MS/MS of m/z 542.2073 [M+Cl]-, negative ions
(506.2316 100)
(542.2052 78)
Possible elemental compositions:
C29H29N7O2 (-0.7 ppm), C27H39FNO3PS (+1.3 ppm), C19H39ClFN3O9 (+4.0 ppm); 119 CHNOPSFCl formulas within 5 ppm
Which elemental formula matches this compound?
C29H29N7O2
Determine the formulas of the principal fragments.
506.2316 C29H28N7O2-
Class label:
Benzene and substituted derivatives / Anilides
Name:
JNK-IN-8
Predicted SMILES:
Cc1cc(NC(=O)c2cccc(NC(=O)C=CCN(C)C)c2)ccc1Nc1nccc(-c2cccnc2)n1
MS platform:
Orbitrap ID-X
CE:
15% (normalized)
